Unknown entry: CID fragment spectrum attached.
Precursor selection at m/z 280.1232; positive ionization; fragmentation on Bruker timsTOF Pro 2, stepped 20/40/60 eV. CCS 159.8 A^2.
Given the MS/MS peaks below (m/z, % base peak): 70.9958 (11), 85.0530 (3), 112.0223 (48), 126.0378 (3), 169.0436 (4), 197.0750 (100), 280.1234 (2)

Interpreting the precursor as [M+H]+ gives M = 280.1232 - 1.0073, i.e. 279.1159 Da.
formula_candidates=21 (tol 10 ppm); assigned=C12H17N5OS; error=+1.9 ppm; rdbe=7
Breaking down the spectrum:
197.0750 C9H13N2OS+, loss of C3H5N3
169.0436 C7H9N2OS+, loss of C5H9N3
126.0378 C6H8NS+, loss of C6H10N4O
112.0223 C5H6NS+, loss of C7H12N4O
The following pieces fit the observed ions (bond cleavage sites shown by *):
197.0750 *C1COCCN1Cc1csc(C)n1
169.0436 *OCCN(*)Cc1csc(C)n1
112.0223 *Cc1csc(C)n1
Result: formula C12H17N5OS, SMILES n1(C)ncnc1C1COCCN1Cc1csc(C)n1
